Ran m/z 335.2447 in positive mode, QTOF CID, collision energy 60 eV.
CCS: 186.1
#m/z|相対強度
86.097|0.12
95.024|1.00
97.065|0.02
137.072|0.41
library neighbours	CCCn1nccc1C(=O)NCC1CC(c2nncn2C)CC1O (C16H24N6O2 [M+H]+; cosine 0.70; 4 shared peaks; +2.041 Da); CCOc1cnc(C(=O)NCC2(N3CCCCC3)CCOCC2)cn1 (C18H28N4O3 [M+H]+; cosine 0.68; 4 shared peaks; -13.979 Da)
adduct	[M+H]+
formula	C18H30N4O2
fragments	137.072 C7H9N2O+; 95.024 C4H3N2O+; 86.097 C5H12N+
smiles	CCCn1cc(C(=O)NCC2(N3CCCCC3)CCOCC2)cn1
name	N-{[4-(piperidin-1-yl)oxan-4-yl]methyl}-1-propyl-1H-pyrazole-4-carboxamide
